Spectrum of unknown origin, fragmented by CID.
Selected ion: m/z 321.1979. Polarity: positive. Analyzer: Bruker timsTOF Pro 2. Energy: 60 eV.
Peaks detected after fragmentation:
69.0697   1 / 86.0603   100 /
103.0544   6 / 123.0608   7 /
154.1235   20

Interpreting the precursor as [M+H]+ gives M = 321.1979 - 1.0073, i.e. 320.1906 Da.
The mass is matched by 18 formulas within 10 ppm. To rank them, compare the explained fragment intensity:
C18H25FN2O2 +1.9 ppm, 100%
C10H24N8O4 -4.5 ppm, 96%
C11H22F2N8O +6.7 ppm, 96%
Formula C18H25FN2O2 matches the most product ion signal (+1.9 ppm, 7 rings plus double bonds).
Consistent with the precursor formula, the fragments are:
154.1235 C9H16NO+, loss of C9H10FNO
123.0608 C8H8F+, loss of C10H18N2O2
103.0544 C8H7+, loss of C10H19FN2O2
86.0603 C4H8NO+, loss of C14H18FNO
Structural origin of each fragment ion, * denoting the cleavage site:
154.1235 *C1COCCN1C1CCCC1
123.0608 *CCc1cccc(F)c1
103.0544 *CCc1cccc(*)c1
86.0603 *C1COCCN1*
The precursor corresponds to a C18H25FN2O2 species with structure O=C(NCCc1cccc(F)c1)C1COCCN1C1CCCC1.
Alternative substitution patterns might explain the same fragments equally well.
